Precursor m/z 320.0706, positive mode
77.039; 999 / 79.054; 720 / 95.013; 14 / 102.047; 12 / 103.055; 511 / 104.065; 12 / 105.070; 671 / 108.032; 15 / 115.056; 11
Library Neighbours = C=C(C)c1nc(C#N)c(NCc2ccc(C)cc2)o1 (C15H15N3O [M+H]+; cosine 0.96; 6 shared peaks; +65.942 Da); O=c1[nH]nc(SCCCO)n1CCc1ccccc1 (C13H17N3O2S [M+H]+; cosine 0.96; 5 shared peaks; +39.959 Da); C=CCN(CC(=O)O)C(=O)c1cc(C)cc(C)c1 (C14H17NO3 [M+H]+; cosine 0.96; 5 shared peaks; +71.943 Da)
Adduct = [M+H]+
Formula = C14H13N3O4S
Fragments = 105.070 C8H9+, 103.055 C8H7+, 77.039 C6H5+
Diagnostic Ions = 77.039 = phenyl
Rdbe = 10
Groups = sulfonamide, benzene ring, furan
Smiles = c1ccc(-c2nnc(NS(=O)(=O)c3cc(C)ccc3C)o2)o1
Instrument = Bruker timsTOF Pro 2
Collision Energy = 60 eV
Ccs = 171.0
